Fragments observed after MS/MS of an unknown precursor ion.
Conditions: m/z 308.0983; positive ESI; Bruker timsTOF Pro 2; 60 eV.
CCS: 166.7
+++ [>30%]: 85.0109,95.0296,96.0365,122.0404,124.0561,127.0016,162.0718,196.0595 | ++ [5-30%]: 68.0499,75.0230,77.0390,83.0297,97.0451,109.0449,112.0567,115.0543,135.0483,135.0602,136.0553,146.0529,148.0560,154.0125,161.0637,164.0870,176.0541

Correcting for [M+H]+, the parent compound comes out at 308.0983 - 1.0073 = 307.0910 Da.
Mass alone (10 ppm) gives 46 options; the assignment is C13H14FN5OS, error +2.3 ppm, RDBE 9.
The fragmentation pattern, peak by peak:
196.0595 C10H11FNS+, loss of C3H4N4O
164.0870 C10H11FN+, loss of C3H4N4OS
162.0718 C10H9FN+, loss of C3H6N4OS
124.0561 C7H7FN+, loss of C6H8N4OS
122.0404 C7H5FN+, loss of C6H10N4OS
115.0543 C9H7+, loss of C4H8FN5OS
96.0365 C6H5F+, loss of C7H10N5OS
95.0296 C6H4F+, loss of C7H11N5OS
85.0109 C4H5S+, loss of C9H10FN5O
Fragment-to-structure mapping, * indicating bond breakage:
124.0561 *CN(*)c1cccc(F)c1
122.0404 *CN(*)c1cccc(F)c1
96.0365 *c1cccc(F)c1
95.0296 *c1cccc(F)c1
Output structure Cn1nnnc1SC1CCCN(c2cccc(F)c2)C1=O, formula C13H14FN5OS.
